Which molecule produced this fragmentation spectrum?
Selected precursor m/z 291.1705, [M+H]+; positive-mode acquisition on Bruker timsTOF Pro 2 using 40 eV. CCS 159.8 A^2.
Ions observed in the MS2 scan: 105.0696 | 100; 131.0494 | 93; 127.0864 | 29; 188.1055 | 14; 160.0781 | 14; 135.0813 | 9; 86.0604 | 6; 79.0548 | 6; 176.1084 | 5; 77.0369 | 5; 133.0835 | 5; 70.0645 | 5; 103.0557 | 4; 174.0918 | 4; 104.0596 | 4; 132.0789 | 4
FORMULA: C16H22N2O3
GROUPS: amide, lactam, methoxy, benzene ring
SMILES: COCc1cccc(CC(=O)N2CCCNC(=O)C2C)c1
NAME: 4-{2-[3-(methoxymethyl)phenyl]acetyl}-3-methyl-1,4-diazepan-2-one
